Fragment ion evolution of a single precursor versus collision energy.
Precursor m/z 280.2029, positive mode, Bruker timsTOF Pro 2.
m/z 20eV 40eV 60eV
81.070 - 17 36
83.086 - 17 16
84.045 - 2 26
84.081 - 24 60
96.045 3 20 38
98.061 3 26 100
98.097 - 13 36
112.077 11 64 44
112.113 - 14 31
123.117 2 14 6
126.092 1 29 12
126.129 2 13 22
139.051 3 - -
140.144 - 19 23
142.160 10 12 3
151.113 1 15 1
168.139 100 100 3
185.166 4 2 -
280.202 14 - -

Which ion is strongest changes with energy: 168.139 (C10H18NO+) at the low end, 98.061 (C5H8NO+) at the high end.
Adduct: [M+H]+
Exercise: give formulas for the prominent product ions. 168.139 C10H18NO+; 151.113 C10H15O+; 142.160 C9H20N+; 140.144 C9H18N+; 126.129 C8H16N+; 126.092 C7H12NO+; 123.117 C9H15+; 112.113 C7H14N+
Neutral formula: C15H25N3O2
Any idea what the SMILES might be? Cc1ocnc1CNC(=O)N1CCCCC1CC(C)C
Substance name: N-[(5-methyl-1,3-oxazol-4-yl)methyl]-2-(2-methylpropyl)piperidine-1-carboxamide
